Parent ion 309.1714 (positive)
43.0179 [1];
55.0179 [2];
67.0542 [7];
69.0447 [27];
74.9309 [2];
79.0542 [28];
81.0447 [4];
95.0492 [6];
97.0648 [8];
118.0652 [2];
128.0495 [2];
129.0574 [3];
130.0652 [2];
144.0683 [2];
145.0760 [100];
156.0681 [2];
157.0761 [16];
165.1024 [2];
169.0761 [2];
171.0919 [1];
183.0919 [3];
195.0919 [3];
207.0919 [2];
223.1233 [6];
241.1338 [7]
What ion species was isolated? [M+H]+. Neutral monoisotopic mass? 308.1637. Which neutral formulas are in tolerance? C18H20N4O (+1.3 ppm), C10H24N6O3S (+3.5 ppm), C17H25ClN2O (-4.6 ppm); 12 CHNOPSFCl formulas within 5 ppm. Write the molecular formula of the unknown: C18H20N4O. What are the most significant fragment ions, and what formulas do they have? 157.0761 C10H9N2+; 145.0760 C9H9N2+; 97.0648 C6H9O+; 79.0542 C6H7+; 69.0447 C3H5N2+. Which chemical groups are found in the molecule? alcohol, benzene ring, pyridine, pyrazole. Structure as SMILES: OC1CC(Cn2cccn2)CC1Nc1ccnc2ccccc12. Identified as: rac-(1R,2R)-4-[(1H-pyrazol-1-yl)methyl]-2-[(quinolin-4-yl)amino]cyclopentan-1-ol. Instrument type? Orbitrap ID-X. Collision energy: 60% (normalized).
